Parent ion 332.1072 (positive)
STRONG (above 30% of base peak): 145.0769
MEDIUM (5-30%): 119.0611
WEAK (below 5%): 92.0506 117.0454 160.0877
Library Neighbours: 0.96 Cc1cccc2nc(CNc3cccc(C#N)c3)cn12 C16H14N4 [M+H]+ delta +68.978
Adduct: [M+H]+
Neutral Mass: 331.0991
Formula: C16H17N3O3S
Fragments: 145.0769 C9H9N2+; 119.0611 C7H7N2+; 117.0454 C7H5N2+
Name: 4-methoxy-N-({5-methylimidazo[1,2-a]pyridin-2-yl}methyl)benzene-1-sulfonamide
Smiles: c1(CNS(=O)(=O)c2ccc(OC)cc2)cn2c(C)cccc2n1
Instrument: Bruker timsTOF Pro 2
Collision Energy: 40 eV
Ccs: 179.2
